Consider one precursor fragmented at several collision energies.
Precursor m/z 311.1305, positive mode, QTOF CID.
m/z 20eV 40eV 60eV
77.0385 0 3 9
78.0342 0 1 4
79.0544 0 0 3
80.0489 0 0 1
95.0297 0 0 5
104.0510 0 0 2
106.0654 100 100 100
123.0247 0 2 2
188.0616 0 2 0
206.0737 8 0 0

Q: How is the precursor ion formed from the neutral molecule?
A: [M+H]+
Q: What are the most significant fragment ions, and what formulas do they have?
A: 106.0654 C7H8N+
Q: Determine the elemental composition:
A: C17H15FN4O
Q: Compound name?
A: 4-fluoro-N-{1-[2-(pyridin-4-yl)ethyl]-1H-pyrazol-3-yl}benzamide
Q: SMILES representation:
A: O=C(Nc1ccn(CCc2ccncc2)n1)c1ccc(F)cc1
